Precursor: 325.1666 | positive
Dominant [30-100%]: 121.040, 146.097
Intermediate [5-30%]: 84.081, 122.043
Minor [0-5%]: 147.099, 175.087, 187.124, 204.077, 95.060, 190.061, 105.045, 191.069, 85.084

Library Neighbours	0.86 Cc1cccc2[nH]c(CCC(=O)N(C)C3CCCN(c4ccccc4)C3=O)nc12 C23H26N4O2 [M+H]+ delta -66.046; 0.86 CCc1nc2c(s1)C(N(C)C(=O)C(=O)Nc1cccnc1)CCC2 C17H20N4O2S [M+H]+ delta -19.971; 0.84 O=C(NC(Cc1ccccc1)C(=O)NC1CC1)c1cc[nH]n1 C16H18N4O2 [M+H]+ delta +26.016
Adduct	[M+H]+
Neutral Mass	324.1586
Candidate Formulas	C18H20N4O2 (+2.2 ppm), C12H22F2N4O4 (-4.9 ppm), C17H24O6 (+6.3 ppm); 34 CHNOPSFCl formulas within 10 ppm
Formula	C18H20N4O2
Fragments	146.097 C10H12N+, 121.040 C6H5N2O+, 84.081 C5H10N+
Smiles	c1ccccc1N1CCCC(N(C)C(=O)Nc2ccncc2)C1=O
Instrument	Bruker timsTOF Pro 2
Collision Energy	40 eV
Ccs	168.4
